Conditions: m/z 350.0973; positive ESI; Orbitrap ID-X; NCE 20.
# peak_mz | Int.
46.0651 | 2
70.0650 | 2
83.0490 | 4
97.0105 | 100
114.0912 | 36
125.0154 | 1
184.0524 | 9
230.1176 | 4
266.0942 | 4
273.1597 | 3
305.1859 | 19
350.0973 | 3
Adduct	[M+H]+
Formula	C18H20ClNO2S
Smiles	O=C(Cc1ccccc1Cl)N(Cc1cccs1)C1CCOCC1
